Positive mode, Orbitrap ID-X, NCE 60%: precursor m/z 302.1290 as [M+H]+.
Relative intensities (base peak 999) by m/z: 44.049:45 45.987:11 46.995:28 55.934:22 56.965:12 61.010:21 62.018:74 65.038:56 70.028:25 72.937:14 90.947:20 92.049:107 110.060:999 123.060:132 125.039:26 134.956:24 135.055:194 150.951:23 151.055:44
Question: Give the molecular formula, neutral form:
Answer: C16H16FN3O2
Question: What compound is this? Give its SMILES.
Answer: O=C(NCc1ccccn1)N1CCOc2cccc(F)c2C1
